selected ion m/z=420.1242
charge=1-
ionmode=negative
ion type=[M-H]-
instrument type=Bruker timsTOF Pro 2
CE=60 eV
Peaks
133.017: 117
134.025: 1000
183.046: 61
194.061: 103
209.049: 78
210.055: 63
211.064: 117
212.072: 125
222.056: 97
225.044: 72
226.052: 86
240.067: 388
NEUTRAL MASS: 421.1308
FORMULA: C19H23N3O6S
GROUPS: amide; phenol; sulfonamide; benzene ring
SMILES: CCN(CC)S(=O)(=O)c1ccc(O)c(NC(=O)c2cccc(OCC(N)=O)c2)c1
